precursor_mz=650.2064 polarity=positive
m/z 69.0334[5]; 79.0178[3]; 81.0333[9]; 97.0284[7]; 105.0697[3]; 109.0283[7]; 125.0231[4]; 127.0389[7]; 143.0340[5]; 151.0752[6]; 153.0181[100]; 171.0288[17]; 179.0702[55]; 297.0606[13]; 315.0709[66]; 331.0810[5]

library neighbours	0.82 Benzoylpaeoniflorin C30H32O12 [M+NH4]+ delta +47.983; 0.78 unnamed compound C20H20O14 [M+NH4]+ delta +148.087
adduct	[M+NH4]+
formula	C30H32O15
fragments	315.0709 C13H15O9+, 297.0606 C13H13O8+, 179.0702 C10H11O3+, 171.0288 C7H7O5+, 153.0181 C7H5O4+
class	Prenol lipids
np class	Terpenoids; Monoterpenoids; Pinane monoterpenoids
smiles	C(=O)(OCC1OC(OC23CC4C5(O)CC2(C)OC(O5)C43COC(=O)c2ccccc2)C(O)C(O)C1O)c1cc(O)c(O)c(O)c1
name	galloylpaeoniflorin
instrument	Orbitrap ID-X
collision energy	merged NCE 15/20/60
